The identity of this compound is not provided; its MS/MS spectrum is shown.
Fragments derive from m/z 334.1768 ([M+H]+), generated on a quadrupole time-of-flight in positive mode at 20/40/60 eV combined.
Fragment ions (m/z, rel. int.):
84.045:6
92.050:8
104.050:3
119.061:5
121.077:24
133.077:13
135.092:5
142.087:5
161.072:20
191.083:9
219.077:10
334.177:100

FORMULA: C17H23N3O4
SMILES: CN1C(=O)COC(C(=O)N2CCCOCC2C)C1c1cccnc1
